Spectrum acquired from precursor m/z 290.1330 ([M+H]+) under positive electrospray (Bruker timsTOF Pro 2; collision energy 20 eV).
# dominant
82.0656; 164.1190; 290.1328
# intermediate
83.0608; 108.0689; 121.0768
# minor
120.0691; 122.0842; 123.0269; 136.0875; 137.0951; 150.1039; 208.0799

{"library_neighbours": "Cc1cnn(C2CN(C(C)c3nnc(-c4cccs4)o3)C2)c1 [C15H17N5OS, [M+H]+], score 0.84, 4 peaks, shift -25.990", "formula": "C15H19N3OS", "precursor_ion": "C15H20N3OS+", "fragments": "164.1190 C9H14N3+, 121.0768 C7H9N2+, 108.0689 C6H8N2+, 83.0608 C4H7N2+, 82.0656 C5H8N+", "smiles": "Cc1cnn(C2CN(CCS(=O)c3ccccc3)C2)c1"}
